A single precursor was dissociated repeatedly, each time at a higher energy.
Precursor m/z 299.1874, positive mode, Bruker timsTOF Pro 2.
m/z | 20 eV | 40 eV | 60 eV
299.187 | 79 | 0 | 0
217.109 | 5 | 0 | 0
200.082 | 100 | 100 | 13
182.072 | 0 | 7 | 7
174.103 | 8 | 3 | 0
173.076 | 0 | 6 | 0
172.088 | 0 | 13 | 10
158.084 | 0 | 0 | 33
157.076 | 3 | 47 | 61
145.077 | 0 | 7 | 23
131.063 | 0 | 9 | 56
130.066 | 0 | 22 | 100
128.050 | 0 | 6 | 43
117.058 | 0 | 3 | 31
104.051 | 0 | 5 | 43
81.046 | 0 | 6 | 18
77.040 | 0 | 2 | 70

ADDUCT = [M+H]+
FRAGMENTS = 200.082 C11H10N3O+, 172.088 C10H10N3+, 158.084 C10H10N2+, 157.076 C10H9N2+, 145.077 C9H9N2+, 128.050 C9H6N+, 81.046 C4H5N2+, 77.040 C6H5+
FORMULA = C17H22N4O
SMILES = CCC1(NC(=O)Nc2cn(-c3ccccc3)nc2C)CCC1
NAME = 3-(1-ethylcyclobutyl)-1-(3-methyl-1-phenyl-1H-pyrazol-4-yl)urea
